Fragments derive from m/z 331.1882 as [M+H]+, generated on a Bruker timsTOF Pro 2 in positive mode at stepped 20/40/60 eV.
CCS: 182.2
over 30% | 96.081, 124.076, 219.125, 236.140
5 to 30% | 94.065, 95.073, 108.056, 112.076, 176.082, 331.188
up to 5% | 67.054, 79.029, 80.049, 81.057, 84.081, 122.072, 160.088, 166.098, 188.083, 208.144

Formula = C16H22N6O2
Smiles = CCCc1nc(CN2CCC(C(=O)Nc3ncccn3)CC2)no1
